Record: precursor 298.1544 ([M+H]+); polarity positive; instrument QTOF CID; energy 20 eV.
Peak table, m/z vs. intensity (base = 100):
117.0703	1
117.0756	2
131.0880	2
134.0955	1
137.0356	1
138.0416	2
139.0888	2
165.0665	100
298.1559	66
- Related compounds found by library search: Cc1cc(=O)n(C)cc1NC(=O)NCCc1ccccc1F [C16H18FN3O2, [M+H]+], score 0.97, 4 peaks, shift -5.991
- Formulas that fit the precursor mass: C12H20ClN7 (+0.8 ppm), C17H19N3O2 (-2.0 ppm), C13H15N9 (+7.0 ppm); 22 CHNOPSFCl formulas within 10 ppm
- Chemical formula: C17H19N3O2
- Name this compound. 3-(2,3-dihydro-1H-inden-2-yl)-1-(1-ethyl-6-oxo-1,6-dihydropyridin-3-yl)urea
- Best-matching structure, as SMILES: CCn1cc(NC(=O)NC2Cc3ccccc3C2)ccc1=O
